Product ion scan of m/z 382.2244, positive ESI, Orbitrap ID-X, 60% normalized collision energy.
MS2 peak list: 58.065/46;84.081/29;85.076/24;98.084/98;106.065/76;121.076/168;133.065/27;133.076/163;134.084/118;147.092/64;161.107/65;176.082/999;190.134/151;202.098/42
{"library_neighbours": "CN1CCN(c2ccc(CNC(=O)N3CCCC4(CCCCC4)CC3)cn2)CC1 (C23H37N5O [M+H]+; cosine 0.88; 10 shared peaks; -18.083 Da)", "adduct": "[M+H]+", "formula": "C21H27N5O2", "fragments": "190.134 C11H16N3+, 176.082 C9H10N3O+, 161.107 C10H13N2+, 134.084 C8H10N2+, 133.076 C8H9N2+, 121.076 C7H9N2+, 106.065 C7H8N+, 98.084 C5H10N2+", "rdbe": "11", "groups": "alcohol, tertiary amine, urea, benzene ring, pyridine, piperazine", "smiles": "CN1CCN(c2ccc(CNC(=O)NC3c4ccccc4CC3O)cn2)CC1", "name": "3-(2-hydroxy-2,3-dihydro-1H-inden-1-yl)-1-{[6-(4-methylpiperazin-1-yl)pyridin-3-yl]methyl}urea"}
